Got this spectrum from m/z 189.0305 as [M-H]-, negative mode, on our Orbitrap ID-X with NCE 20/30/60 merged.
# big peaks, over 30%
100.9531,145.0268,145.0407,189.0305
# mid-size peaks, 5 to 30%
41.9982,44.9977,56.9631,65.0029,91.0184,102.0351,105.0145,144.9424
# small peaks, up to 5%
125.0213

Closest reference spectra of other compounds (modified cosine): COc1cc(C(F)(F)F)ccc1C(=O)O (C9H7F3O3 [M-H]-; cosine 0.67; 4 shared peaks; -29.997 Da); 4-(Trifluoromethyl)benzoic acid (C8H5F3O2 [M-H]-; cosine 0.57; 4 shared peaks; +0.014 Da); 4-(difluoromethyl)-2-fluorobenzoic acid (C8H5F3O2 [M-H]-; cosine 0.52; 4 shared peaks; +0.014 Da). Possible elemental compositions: C9H6N2O3 (-0.3 ppm), C7H8F2N2S (+0.8 ppm), C6H10ClF3O (+2.9 ppm), C5H10F3O2P (+3.8 ppm). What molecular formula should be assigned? C9H6N2O3. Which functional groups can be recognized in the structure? carboxylic acid; benzene ring. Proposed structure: c1cc(C(=O)O)ccc1-c1ncno1.
